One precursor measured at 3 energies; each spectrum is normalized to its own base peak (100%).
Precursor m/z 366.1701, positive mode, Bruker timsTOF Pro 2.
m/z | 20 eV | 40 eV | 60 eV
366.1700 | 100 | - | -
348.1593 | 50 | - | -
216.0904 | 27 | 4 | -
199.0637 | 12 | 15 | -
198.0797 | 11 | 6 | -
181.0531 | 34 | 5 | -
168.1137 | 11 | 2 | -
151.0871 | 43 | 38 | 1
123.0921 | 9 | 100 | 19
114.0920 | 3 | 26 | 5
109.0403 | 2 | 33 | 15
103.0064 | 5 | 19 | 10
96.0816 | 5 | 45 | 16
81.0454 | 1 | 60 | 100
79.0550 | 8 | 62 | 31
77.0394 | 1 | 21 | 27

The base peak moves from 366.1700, C17H25ClN5O2+, at the lowest energy to 81.0454, C4H5N2+, at the highest.
- Precursor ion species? [M+H]+
- Which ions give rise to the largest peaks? 348.1593 C17H23ClN5O+, 216.0904 C9H15ClN3O+, 199.0637 C9H12ClN2O+, 198.0797 C9H13ClN3+, 181.0531 C9H10ClN2+, 168.1137 C8H14N3O+, 151.0871 C8H11N2O+, 123.0921 C7H11N2+
- Molecular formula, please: C17H24ClN5O2
- Give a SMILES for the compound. CC(C)n1ccc(CC(=O)NC2CC(Cn3cc(Cl)cn3)CC2O)n1
